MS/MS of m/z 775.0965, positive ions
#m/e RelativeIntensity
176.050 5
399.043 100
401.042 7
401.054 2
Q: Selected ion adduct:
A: [2M+Na]+
Q: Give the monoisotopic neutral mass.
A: 376.0529
Q: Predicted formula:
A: C17H13FN2O5S
Q: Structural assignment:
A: c1(-c2ccc(F)cc2)cnc(COC(=O)c2ccc(S(N)(=O)=O)cc2)o1
Q: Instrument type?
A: Bruker timsTOF Pro 2
Q: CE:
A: stepped 20/40/60 eV
Q: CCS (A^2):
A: 271.1
